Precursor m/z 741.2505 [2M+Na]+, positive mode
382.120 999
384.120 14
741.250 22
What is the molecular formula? C18H21N3O3S
Instrument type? Bruker timsTOF Pro 2
CE: 20 eV
CCS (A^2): 281.6
